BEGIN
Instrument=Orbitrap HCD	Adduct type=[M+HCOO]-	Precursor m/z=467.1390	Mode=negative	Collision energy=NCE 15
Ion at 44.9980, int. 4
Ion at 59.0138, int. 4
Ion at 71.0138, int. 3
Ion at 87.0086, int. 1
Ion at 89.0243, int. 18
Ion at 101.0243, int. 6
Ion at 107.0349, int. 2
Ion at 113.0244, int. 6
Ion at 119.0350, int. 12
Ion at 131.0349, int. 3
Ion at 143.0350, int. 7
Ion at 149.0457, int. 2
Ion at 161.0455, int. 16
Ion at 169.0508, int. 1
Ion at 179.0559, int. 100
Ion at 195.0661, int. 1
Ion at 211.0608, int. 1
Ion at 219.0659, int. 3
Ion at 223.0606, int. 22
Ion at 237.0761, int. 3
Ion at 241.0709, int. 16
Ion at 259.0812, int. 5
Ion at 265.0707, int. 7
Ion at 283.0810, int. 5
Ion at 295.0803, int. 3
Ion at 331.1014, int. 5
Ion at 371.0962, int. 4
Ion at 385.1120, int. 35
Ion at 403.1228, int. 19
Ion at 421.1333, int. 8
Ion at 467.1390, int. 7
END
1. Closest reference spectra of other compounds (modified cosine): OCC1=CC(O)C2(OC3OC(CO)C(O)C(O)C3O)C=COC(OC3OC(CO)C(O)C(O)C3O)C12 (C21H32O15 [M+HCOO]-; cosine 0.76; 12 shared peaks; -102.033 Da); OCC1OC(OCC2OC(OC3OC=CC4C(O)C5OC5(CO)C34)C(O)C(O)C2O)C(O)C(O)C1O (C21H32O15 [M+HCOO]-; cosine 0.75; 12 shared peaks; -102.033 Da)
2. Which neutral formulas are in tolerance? C11H27FN6O6S2 (-2.3 ppm), C17H26O12 (-3.9 ppm), C19H24Cl2N6O (+4.6 ppm), C18H24ClN6O2P (+5.0 ppm); 101 CHNOPSFCl formulas within 5 ppm
3. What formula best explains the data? C17H26O12
4. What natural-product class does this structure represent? Terpenoids; Monoterpenoids
5. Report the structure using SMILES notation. COC(=O)C1=COC(OC2OC(CO)C(O)C(O)C2O)C2C1(O)CC(O)C2(C)O
6. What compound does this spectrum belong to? Lamiide
7. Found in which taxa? Phyla dulcis, Phlomis linearis, Phlomis aurea and others
